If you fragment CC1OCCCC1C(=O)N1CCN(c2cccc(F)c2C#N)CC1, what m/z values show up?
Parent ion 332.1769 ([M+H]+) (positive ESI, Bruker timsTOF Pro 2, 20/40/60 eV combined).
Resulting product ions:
81.0702 15
99.0808 48
127.0758 23
163.0672 28
190.0781 14
206.1095 93
232.0883 15
332.1777 100
Collision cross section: 176.0
